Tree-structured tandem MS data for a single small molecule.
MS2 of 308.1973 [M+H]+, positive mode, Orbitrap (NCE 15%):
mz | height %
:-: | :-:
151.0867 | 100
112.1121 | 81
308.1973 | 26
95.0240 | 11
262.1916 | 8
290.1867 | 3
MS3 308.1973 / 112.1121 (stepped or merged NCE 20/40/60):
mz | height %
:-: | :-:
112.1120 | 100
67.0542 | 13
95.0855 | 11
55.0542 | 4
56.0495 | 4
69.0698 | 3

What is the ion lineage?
C16H26N3O3+, minus C9H12N2O3 gives C7H14N+
Formula	C16H25N3O3
Smiles	CC(C)(C)n1cc(C(=O)NC2(C(=O)O)CCCCCC2)cn1
